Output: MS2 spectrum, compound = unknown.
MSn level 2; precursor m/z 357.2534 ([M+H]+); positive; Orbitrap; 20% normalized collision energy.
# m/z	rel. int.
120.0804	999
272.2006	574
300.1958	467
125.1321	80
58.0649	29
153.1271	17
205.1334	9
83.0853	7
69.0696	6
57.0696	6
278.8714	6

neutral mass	356.2464
precursor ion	C22H33N2O2+
fragments	300.1958 C19H26NO2+; 272.2006 C18H26NO+; 125.1321 C9H17+; 120.0804 C8H10N+
diagnostic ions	120.0804 = phenylalanine immonium
formula	C22H32N2O2
rdbe	8
groups	amide; benzene ring
smiles	CC(C)C1CCC(C(=O)NC(Cc2ccccc2)C(=O)NC2CC2)CC1
